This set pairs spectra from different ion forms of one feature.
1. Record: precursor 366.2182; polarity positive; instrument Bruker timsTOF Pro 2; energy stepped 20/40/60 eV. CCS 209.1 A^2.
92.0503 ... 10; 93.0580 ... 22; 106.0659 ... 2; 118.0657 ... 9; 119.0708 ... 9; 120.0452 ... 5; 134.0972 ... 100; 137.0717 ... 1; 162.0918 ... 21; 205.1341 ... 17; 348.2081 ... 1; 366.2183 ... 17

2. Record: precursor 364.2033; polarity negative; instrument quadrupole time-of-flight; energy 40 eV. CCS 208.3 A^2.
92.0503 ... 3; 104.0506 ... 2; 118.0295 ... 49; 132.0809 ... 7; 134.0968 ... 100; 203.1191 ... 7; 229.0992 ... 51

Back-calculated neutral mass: 365.2109 from 366.2182 as [M+H]+; 365.2106 from 364.2033 as [M-H]-.
{"formula": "C22H27N3O2", "fragments": "from the [M+H]+ precursor, 205.1341 C12H17N2O+; 162.0918 C10H12NO+; 134.0972 C9H12N+; 93.0580 C6H7N+; 92.0503 C6H6N+", "smiles": "c1cc(C(=O)NC2CCCC2)ccc1NC(=O)C(CCC)c1ccccn1"}
